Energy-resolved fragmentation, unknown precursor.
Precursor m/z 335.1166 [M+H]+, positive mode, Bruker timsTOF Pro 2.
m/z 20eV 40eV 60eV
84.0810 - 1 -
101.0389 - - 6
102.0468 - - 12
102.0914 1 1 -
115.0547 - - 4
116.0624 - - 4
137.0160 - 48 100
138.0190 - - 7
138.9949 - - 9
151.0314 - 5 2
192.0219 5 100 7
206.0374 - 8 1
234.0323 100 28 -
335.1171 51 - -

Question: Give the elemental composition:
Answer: C17H19ClN2O3
Question: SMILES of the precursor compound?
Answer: C(Cc1ncc(-c2ccc(Cl)cc2)o1)C(=O)N1CC(O)(CC)C1
